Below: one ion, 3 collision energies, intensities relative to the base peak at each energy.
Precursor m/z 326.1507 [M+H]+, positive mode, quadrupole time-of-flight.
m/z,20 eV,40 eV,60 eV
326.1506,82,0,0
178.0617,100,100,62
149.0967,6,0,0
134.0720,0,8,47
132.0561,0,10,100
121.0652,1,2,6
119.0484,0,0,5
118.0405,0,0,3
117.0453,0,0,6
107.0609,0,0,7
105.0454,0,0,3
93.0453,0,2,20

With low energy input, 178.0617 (C8H8N3O2+) is the prominent product ion; with high energy input, 132.0561 (C7H6N3+) is.
Fragments	178.0617 C8H8N3O2+; 134.0720 C7H8N3+; 132.0561 C7H6N3+
Formula	C18H19N3O3
Smiles	COc1ccc(C(C)COC(=O)c2cnc3c(c2)ncn3C)cc1
